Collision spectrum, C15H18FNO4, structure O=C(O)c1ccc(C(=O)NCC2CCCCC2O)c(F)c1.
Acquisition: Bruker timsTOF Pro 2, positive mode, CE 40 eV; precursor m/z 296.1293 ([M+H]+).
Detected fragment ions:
167.0143 : 100 / 95.0862 : 19 / 184.0409 : 8 / 83.0297 : 5 / 139.0192 : 5 / 67.0552 : 4 / 93.0709 : 2
CCS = 169.3
